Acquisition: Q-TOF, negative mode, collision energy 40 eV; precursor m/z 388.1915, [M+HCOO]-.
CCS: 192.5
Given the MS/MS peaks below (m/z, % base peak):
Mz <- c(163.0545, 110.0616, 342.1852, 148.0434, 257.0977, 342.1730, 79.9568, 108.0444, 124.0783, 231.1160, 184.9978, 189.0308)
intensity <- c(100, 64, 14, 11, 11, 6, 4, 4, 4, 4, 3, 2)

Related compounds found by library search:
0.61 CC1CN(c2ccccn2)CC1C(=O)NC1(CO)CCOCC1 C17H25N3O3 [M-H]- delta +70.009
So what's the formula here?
C16H29N3O3S
Neutral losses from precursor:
CH2O2 (formic acid from the adduct) to 342.1852
In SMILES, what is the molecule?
C=CCC(C)NC(=O)C1CCN(S(=O)(=O)N2CCCCC2)CC1
